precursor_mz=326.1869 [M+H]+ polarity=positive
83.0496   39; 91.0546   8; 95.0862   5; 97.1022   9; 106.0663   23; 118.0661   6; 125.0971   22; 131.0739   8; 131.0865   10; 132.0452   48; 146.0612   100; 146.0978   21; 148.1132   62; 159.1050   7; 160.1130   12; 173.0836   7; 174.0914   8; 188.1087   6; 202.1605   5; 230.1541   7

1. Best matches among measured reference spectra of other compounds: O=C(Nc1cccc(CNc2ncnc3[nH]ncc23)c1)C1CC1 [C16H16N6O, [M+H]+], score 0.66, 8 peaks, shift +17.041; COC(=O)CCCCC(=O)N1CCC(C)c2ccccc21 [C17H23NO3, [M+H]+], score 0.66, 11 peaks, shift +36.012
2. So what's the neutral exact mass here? 325.1790
3. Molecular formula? C19H23N3O2
4. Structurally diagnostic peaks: 91.0546 = benzyl/tropylium
5. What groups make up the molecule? amide, benzene ring, pyrimidine
6. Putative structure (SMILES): CC1(C)C(C(=O)Nc2cccc(Cn3cccnc3=O)c2)C1(C)C
7. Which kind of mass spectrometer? Bruker timsTOF Pro 2
8. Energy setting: 40 eV
9. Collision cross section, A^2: 188.7
